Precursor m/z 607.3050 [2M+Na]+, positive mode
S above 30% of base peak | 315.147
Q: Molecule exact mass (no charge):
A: 292.1576
Q: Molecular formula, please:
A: C19H20N2O
Q: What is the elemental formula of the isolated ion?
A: C38H40N4NaO2+
Q: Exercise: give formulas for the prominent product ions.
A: 315.147 C19H20N2NaO+
Q: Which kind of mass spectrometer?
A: Bruker timsTOF Pro 2
Q: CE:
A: stepped 20/40/60 eV
Q: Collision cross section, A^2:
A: 247.9
